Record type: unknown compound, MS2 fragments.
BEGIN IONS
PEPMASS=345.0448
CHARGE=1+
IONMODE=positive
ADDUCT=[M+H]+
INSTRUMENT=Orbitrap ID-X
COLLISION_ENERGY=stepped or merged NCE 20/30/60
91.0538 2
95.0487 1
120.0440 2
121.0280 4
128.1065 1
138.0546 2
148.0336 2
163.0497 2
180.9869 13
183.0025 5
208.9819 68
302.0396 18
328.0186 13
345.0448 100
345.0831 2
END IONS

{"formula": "C17H13ClN2O2S", "groups": "amide, benzene ring, thiophene, aryl chloride", "smiles": "c1(NC(=O)c2sc3cc(C)ccc3c2Cl)ccc(C(N)=O)cc1"}
